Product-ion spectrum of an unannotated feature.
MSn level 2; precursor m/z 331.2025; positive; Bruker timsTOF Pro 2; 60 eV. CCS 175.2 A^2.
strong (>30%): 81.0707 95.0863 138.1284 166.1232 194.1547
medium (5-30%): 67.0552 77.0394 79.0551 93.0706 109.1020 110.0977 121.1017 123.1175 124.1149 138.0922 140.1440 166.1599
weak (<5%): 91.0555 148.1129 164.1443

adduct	[M+H]+
formula	C19H26N2O3
smiles	O(CCC(=O)N1CCC2(CCCC2)CC1)c1cccc(C(N)=O)c1
